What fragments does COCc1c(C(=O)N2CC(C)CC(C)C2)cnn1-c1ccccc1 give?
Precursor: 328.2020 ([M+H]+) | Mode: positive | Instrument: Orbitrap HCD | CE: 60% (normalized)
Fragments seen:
{55.0540 = 14, 69.0695 = 10, 96.0804 = 12, 130.0650 = 19, 155.0602 = 12, 157.0759 = 13, 183.0554 = 50, 185.0710 = 100}
